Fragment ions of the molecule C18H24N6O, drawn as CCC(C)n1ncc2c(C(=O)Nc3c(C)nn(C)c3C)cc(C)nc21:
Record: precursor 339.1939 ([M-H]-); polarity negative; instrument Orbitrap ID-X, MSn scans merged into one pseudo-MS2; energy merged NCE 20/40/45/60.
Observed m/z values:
        Mass Relative [%]        label
--------------------------------------
      41.014            4
      90.035            3       C6H4N-
      97.077            7      C5H9N2-
     104.038            2
     116.025            3      C6H2N3-
     119.050           23
     131.049            6      C7H5N3-
     132.057           34      C7H6N3-
     161.109            2
     188.119           76    C11H14N3-
     311.199            4    C17H23N6-
     339.195          100   C18H23N6O-
